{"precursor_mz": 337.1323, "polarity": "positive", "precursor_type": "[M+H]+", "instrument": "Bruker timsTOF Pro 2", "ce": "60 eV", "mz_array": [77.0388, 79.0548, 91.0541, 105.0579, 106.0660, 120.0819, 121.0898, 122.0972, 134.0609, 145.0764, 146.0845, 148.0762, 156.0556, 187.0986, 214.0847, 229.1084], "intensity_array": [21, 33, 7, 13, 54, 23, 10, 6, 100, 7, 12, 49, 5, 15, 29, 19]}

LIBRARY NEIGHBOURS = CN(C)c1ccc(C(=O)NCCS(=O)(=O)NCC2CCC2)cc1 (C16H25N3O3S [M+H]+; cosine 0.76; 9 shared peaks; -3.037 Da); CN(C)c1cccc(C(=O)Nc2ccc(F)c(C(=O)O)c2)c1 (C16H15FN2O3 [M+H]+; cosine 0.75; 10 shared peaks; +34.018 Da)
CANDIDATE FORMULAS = C14H22ClFN2O4 (-0.6 ppm), C15H20N4O3S (-1.7 ppm), C15H17F5N2O (-3.2 ppm), C18H16N4O3 (+8.3 ppm), C18H24O2S2 (+9.7 ppm); 66 CHNOPSFCl formulas within 10 ppm
FORMULA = C15H20N4O3S
FRAGMENTS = 148.0762 C9H10NO+; 134.0609 C8H8NO+; 120.0819 C8H10N+; 106.0660 C7H8N+; 79.0548 C6H7+
SMILES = c1cc(C(=O)Nc2ccn(CCS(C)(=O)=O)n2)ccc1N(C)C
